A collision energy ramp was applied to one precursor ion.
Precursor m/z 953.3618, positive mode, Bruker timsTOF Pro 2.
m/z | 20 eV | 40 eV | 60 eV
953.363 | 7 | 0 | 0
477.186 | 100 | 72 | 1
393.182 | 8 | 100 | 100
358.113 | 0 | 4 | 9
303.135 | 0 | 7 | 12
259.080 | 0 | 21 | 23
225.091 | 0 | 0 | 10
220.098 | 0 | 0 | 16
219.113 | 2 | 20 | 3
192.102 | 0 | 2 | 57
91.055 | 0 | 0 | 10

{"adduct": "[2M+H]+", "fragments": "393.182 C23H25N2O4+; 303.135 C16H19N2O4+; 259.080 C15H15O2S+; 220.098 C12H14NO3+; 219.113 C12H15N2O2+; 192.102 C11H14NO2+; 91.055 C7H7+", "formula": "C27H28N2O4S", "smiles": "C1(=O)CC(C(=O)N2CCc3cc(OC)c(OC)cc3C2c2cccs2)CN1Cc1ccccc1"}
